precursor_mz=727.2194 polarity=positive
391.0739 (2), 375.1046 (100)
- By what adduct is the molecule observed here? [2M+Na]+
- What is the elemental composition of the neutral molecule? C16H15F3N4O2
- Unsaturation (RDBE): 10
- Instrument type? Bruker timsTOF Pro 2
- CE: 20 eV
- Collision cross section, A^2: 253.3
